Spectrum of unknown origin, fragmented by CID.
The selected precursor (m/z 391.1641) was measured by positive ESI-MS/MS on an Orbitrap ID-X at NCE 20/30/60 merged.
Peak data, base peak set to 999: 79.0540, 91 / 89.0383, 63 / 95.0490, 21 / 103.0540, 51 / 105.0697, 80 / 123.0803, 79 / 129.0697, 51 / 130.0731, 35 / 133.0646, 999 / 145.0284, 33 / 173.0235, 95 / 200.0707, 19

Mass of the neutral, [M+H]+ basis: 391.1641 - 1.0073 = 390.1568 Da
Candidates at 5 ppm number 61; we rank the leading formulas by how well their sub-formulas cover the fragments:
C17H23N6O3P -0.3 ppm, 100%
C18H23ClN6O2 -0.7 ppm, 100%
C23H22N2O4 -2.9 ppm, 100%
Coverage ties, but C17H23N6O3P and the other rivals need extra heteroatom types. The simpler C23H22N2O4 is right (-2.9 ppm; RDBE 14).
Identify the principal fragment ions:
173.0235 C10H5O3+, loss of C13H18N2O
145.0284 C9H5O2+, loss of C14H18N2O2
133.0646 C9H9O+, loss of C14H14N2O3
105.0697 C8H9+, loss of C15H14N2O4
103.0540 C8H7+, loss of C15H16N2O4
89.0383 C7H5+, loss of C16H18N2O4
79.0540 C6H7+, loss of C17H16N2O4
The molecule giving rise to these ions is CCc1ccc(C(=O)N2CCN(C(=O)c3coc(=O)c4ccccc34)CC2)cc1 (C23H22N2O4).
